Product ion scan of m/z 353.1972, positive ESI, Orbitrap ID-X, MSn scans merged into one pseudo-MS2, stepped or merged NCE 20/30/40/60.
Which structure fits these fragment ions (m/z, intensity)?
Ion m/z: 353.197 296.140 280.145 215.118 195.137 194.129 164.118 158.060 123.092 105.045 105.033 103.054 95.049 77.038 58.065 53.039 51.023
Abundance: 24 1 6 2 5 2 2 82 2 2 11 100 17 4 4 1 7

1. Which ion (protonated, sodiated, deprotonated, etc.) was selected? [M+H]+
2. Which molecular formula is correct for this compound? C20H24N4O2
3. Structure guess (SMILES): O1CCN(C)C(c2c(C)nn(Cc3ncc(-c4ccccc4)o3)c2C)C1
